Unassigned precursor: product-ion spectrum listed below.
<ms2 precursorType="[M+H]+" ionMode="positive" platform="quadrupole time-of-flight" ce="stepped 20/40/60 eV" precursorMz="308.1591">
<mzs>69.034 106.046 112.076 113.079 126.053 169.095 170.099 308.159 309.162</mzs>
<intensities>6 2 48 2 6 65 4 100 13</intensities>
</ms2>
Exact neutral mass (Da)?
307.1508
Ion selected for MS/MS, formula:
C13H21F3N3O2+
Annotate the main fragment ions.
169.095 C6H12F3N2+; 126.053 C4H7F3N+; 112.076 C6H10NO+
Assign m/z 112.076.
C6H10NO+
Identify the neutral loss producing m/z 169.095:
C7H9NO2
Which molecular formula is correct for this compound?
C13H20F3N3O2
RDBE:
4
Substructure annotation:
amide; lactam; tertiary amine; piperazine; trifluoromethyl
Assigned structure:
C1CN(C(=O)C2CC(C)CC(=O)N2)CCN1CC(F)(F)F
What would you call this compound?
(4S,6S)-4-methyl-6-[4-(2,2,2-trifluoroethyl)piperazine-1-carbonyl]piperidin-2-one
